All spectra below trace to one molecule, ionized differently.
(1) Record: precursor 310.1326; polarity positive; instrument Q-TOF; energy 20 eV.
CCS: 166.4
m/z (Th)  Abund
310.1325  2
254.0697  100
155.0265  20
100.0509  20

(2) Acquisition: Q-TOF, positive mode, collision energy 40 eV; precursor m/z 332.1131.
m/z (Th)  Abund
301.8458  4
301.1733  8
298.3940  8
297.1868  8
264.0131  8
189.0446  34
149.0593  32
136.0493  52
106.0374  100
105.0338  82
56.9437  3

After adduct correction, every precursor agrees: 309.1253 from 310.1326 as [M+H]+, 309.1239 from 332.1131 as [M+Na]+.
1. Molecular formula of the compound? C15H20ClN3O2
2. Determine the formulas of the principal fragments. from the [M+Na]+ precursor, 136.0493 C4H7N3NaO+; 106.0374 C3H5N3Na+; 105.0338 C7H5O+
3. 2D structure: Cc1nn(C(C)(C)C)c(=O)n1CCOc1cccc(Cl)c1
